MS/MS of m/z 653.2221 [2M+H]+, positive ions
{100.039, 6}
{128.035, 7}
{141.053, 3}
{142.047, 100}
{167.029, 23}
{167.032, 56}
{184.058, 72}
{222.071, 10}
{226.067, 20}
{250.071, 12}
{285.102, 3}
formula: C15H16F2N2O4
fragments: 100.039 C4H6NO2+
smiles: CC(=O)NC(CC(=O)NC1(C(=O)O)CC1)c1c(F)cccc1F
instrument: Bruker timsTOF Pro 2
collision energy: 60 eV
ccs: 242.6
